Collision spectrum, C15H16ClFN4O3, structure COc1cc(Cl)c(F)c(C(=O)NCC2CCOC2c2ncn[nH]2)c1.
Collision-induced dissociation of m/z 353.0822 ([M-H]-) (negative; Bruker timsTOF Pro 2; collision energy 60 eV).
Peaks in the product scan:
>30%: 108.059
5-30%: 107.047, 120.055
<5%: 109.009
